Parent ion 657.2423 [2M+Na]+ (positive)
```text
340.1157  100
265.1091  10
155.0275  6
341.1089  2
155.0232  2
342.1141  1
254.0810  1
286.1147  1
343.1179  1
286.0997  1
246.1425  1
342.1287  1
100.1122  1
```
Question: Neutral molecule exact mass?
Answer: 317.1263
Question: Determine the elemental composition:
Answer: C17H19NO5
Question: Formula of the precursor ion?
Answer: C34H38N2NaO10+
Question: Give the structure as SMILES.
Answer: COCC1CC(OC)CN1C(=O)c1cc2ccccc2c(=O)o1
Question: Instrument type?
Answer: Bruker timsTOF Pro 2
Question: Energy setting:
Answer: 60 eV
Question: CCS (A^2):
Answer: 252.2
